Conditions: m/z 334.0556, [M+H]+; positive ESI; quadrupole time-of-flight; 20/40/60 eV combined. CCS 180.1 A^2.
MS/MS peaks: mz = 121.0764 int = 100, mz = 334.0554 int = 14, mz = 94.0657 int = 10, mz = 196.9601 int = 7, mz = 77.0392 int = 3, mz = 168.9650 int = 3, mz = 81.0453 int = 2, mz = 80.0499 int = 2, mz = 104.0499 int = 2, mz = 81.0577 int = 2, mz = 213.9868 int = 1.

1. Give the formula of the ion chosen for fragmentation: C15H17BrN3O+
2. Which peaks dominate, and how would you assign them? 196.9601 C8H6BrO+; 121.0764 C7H9N2+; 94.0657 C6H8N+; 77.0392 C6H5+
3. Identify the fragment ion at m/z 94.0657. C6H8N+
4. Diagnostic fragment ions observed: 77.0392 = phenyl
5. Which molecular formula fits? C15H16BrN3O
6. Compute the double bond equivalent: 9
7. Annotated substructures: amide, benzene ring, pyrazole, aryl bromide
8. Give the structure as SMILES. C(=O)(NC1CCc2cn[nH]c2C1)c1cc(C)cc(Br)c1
